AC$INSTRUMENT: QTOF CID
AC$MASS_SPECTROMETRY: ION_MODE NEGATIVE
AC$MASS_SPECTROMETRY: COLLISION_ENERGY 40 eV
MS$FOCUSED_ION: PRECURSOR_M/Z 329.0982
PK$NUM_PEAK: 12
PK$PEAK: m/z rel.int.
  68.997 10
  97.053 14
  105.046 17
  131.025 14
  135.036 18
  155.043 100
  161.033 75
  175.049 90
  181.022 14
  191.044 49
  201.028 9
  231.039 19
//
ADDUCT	[M-H]-
FORMULA	C12H13F3N6O2
GROUPS	amide; pyrazole; trifluoromethyl
NAME	N-(4-methyl-4H-1,2,4-triazol-3-yl)-2-[3-(trifluoromethyl)-1H,4H,6H,7H-pyrano[4,3-c]pyrazol-1-yl]acetamide
SMILES	Cn1cnnc1NC(=O)Cn1nc(C(F)(F)F)c2c1CCOC2
